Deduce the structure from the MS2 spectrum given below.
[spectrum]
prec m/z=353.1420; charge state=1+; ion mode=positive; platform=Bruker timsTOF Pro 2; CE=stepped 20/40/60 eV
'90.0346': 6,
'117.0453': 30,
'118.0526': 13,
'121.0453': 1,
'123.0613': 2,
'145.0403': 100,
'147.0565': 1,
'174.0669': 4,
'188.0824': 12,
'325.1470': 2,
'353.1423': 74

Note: [M+H]+ assumed; M = 353.1420 - 1.0073 = 352.1347 Da.
Accurate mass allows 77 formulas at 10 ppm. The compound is C19H17FN4O2 (+3.3 ppm, 13 rings plus double bonds).
Interpreting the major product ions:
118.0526 C7H6N2+, loss of C12H12FN2O2
117.0453 C7H5N2+, loss of C12H13FN2O2
It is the C19H17FN4O2 compound drawn as Cc1cc(F)ccc1C1C(=O)NCCN1C(=O)c1ccn2ccnc2c1.
